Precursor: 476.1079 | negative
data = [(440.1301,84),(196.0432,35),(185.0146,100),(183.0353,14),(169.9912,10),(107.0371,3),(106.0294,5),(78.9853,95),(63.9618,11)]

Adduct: [M+Cl]-
Neutral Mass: 441.1392
Candidate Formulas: C19H27N3O5S2 (-1.6 ppm), C13H23ClF2N9O2P (+3.6 ppm), C10H27ClF2N9O2PS (-4.0 ppm), C14H22ClF6N5O2 (+4.3 ppm); 112 CHNOPSFCl formulas within 5 ppm
Formula: C19H27N3O5S2
Precursor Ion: C19H27ClN3O5S2-
Fragments: 440.1301 C19H26N3O5S2-, 196.0432 C9H10NO2S-, 169.9912 C6H4NO3S-, 78.9853 CH3O2S-, 63.9618 O2S-
Class: Benzene and substituted derivatives / Sulfanilides
Name: Dofetilide
Smiles: CN(CCOc1ccc(NS(C)(=O)=O)cc1)CCc1ccc(NS(C)(=O)=O)cc1
Instrument: Orbitrap ID-X
Collision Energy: merged NCE 15/20/60
